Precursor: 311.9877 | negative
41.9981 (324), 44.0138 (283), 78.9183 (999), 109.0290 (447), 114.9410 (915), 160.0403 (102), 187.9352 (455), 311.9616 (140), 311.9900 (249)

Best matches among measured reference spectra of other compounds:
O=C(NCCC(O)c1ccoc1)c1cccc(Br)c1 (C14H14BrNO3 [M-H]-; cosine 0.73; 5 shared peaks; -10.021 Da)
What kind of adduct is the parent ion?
[M-H]-
MolecularFormula:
C12H12BrNO4
Assign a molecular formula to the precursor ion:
C12H11BrNO4-
Assign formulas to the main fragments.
187.9352 C5H3BrNO2-, 109.0290 C6H5O2-, 78.9183 Br-, 44.0138 CH2NO-, 41.9981 CNO-
Substructure-indicative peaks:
78.9183 = bromide, 41.9981 = cyanate
Candidate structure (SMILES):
N(CCC(O)c1ccco1)C(=O)c1ccc(Br)o1
Instrument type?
Orbitrap ID-X
CE:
NCE 20/30/60 merged
